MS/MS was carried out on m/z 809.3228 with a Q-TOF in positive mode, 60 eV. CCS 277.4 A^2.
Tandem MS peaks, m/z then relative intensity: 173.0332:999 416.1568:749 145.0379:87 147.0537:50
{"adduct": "[2M+Na]+", "formula": "C20H22F3N3O2"}
